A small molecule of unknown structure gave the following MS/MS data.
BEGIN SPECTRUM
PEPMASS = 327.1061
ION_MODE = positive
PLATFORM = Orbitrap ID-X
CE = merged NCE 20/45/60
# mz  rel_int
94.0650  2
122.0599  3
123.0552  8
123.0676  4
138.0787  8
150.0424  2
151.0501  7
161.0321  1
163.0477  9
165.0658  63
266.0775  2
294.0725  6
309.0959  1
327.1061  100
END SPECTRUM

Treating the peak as [M+H]+ leaves a neutral of 327.1061 - 1.0073 = 326.0988 Da.
Formula: C14H13F3N4O2, -0.7 ppm, RDBE 9 (one of 34 candidates at 5 ppm).
Breaking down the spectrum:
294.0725 C13H9F3N4O+, loss of CH5O
165.0658 C8H9N2O2+, loss of C6H5F3N2
163.0477 C6H6F3N2+, loss of C8H8N2O2
151.0501 C7H7N2O2+, loss of C7H7F3N2
138.0787 C7H10N2O+, loss of C7H4F3N2O
123.0552 C6H7N2O+, loss of C8H7F3N2O
Candidate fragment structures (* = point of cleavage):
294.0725 *c1cc(CNC(=O)c2cc(C(F)(F)F)nc(C)n2)ccn1
165.0658 *C(=O)NCc1ccnc(OC)c1
163.0477 *c1cc(C(F)(F)F)nc(C)n1
151.0501 *Oc1cc(CNC(*)=O)ccn1
Best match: N-[(2-Methoxypyridin-4-yl)methyl]-2-methyl-6-(trifluoromethyl)pyrimidine-4-carboxamide (C14H13F3N4O2), SMILES COc1cc(CNC(=O)c2cc(C(F)(F)F)nc(C)n2)ccn1
